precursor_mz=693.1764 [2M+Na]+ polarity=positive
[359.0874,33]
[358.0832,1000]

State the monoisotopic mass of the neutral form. 335.0940
Which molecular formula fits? C15H17N3O4S
Degrees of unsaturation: 9
Which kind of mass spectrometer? Bruker timsTOF Pro 2
Which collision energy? 20 eV
Collision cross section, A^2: 270.7
